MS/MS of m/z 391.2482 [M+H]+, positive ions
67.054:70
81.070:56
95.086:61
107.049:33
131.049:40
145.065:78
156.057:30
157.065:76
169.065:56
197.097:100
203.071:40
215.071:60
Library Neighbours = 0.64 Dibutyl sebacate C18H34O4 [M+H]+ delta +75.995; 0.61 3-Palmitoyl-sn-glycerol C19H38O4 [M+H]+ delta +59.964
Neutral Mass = 390.2406
Formula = C23H34O5
Name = Treprostinil
Smiles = CCCCCC(O)CCC1C(O)CC2Cc3c(cccc3OCC(=O)O)CC21
Instrument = Orbitrap ID-X
Collision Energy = 60% (normalized)
